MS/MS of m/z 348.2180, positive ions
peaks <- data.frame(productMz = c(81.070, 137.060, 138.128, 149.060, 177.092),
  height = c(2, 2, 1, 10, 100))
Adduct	[M+H]+
Formula	C20H29NO4
Precursor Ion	C20H30NO4+
Fragments	177.092 C11H13O2+, 149.060 C9H9O2+
Groups	amide; benzene ring
Smiles	CCOC1CC(CCNC(=O)C(C)(C)c2ccc3c(c2)OCCO3)C1
Instrument	Bruker timsTOF Pro 2
Collision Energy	40 eV
Ccs	186.3
